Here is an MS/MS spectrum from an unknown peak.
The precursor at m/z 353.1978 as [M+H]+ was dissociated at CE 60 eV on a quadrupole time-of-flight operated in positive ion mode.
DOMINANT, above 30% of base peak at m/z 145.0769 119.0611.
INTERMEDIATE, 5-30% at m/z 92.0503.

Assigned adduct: [M+H]+. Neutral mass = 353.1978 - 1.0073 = 352.1905 Da.
Accurate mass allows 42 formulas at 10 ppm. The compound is C20H24N4O2 (+1.7 ppm, 11 rings plus double bonds).
The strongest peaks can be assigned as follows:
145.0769 C9H9N2+, loss of C11H16N2O2
119.0611 C7H7N2+, loss of C13H18N2O2
92.0503 C6H6N+, loss of C14H19N3O2
Likely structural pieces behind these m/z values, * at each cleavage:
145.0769 *Cc1cn2cc(C)ccc2n1
119.0611 *c1ccc2nc(*)cn2c1
Verdict: 3-{[(2S,4R)-4-methoxy-1-({6-methylimidazo[1,2-a]pyridin-2-yl}methyl)pyrrolidin-2-yl]methoxy}pyridine, formula C20H24N4O2, SMILES COC1CC(COc2cccnc2)N(Cc2cn3cc(C)ccc3n2)C1.
